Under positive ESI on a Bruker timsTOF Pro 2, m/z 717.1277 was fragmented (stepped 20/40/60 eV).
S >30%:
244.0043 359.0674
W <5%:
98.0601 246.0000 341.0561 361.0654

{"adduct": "[2M+H]+", "formula": "C15H13F3N2O3S", "smiles": "Cc1c(C(=O)N2CCC(C(=O)O)C2)sc2nc(C(F)(F)F)ccc12"}
